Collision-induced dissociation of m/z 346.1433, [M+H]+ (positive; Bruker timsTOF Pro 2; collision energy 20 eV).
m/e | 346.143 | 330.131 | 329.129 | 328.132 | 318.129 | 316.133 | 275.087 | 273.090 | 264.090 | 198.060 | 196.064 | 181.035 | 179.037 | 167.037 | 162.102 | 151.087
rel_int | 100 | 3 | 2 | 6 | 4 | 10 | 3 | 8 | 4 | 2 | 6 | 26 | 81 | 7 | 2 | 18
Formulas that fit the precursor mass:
C9H22Cl2FN9 (+0.3 ppm), C17H20ClN5O (+1.1 ppm), C16H24ClNO5 (+5.0 ppm), C13H24N5O2PS (-8.1 ppm); 65 CHNOPSFCl formulas within 10 ppm
Molecular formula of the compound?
C17H20ClN5O
Structure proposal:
Cn1nccc1C1OCCC1NCc1nc2ccc(Cl)cc2n1C
